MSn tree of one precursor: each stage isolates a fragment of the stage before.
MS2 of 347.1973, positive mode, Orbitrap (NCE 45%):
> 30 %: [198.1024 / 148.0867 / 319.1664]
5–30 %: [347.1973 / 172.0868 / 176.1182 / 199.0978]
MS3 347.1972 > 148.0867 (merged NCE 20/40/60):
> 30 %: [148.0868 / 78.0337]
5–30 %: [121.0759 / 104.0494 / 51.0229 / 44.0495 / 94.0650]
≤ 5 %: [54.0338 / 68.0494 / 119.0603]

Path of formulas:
C20H23N6+ -(C12H13N3)-> C8H10N3+
ADDUCT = [M+H]+
FORMULA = C20H22N6
NAME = 2-[4-(6-Cyclobutylpyrimidin-4-yl)piperazin-1-yl]quinoxaline
SMILES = c1c(C2CCC2)ncnc1N1CCN(c2cnc3ccccc3n2)CC1
